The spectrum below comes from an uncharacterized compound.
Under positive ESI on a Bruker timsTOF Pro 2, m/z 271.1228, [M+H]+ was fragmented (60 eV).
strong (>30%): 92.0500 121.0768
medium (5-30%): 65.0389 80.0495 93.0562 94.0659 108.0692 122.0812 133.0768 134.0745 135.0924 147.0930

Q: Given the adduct [M+H]+, what is the neutral mass? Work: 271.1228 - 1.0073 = 270.1155 Da.
Mass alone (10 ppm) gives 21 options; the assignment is C11H18N4O2S, error +1.8 ppm, RDBE 5.
My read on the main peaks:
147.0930 C9H11N2+, loss of C2H8N2O2S
135.0924 C8H11N2+, loss of C3H8N2O2S
133.0768 C8H9N2+, loss of C3H10N2O2S
121.0768 C7H9N2+, loss of C4H10N2O2S
94.0659 C6H8N+, loss of C5H11N3O2S
92.0500 C6H6N+, loss of C5H13N3O2S
65.0389 C5H5+, loss of C6H14N4O2S
Assign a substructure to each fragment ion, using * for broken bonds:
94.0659 *c1cccc(C)n1
92.0500 *c1cccc(C)n1
This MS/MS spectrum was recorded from Cc1cccc(N2CCC(NS(N)(=O)=O)CC2)n1, which has the formula C11H18N4O2S.
